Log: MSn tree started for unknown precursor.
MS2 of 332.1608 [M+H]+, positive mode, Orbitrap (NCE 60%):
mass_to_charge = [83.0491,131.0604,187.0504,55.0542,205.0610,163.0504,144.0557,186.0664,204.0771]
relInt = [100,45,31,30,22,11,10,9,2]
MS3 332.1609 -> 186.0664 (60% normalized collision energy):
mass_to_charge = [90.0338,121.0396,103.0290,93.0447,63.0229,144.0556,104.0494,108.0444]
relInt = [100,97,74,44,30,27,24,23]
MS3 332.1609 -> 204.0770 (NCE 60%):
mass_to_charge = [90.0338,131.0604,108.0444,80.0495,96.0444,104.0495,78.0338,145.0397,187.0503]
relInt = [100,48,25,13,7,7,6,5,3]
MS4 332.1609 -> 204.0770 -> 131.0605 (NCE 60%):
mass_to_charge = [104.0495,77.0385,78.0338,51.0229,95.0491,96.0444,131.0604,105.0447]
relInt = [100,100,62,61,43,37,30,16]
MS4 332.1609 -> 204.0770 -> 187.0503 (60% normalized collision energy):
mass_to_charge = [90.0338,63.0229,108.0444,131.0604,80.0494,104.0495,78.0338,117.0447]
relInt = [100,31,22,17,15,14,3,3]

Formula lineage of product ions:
C17H22N3O4+ -(C7H14O3)-> C10H8N3O+
C17H22N3O4+ -(C7H12O2)-> C10H10N3O2+ -(C2H3NO2)-> C8H7N2+
C17H22N3O4+ -(C7H12O2)-> C10H10N3O2+ -(H3N)-> C10H7N2O2+
Q: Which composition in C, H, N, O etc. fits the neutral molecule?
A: C17H21N3O4
Q: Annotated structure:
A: CCOC1COCCC1NC(=O)c1cccn2c(=O)cc(C)nc12
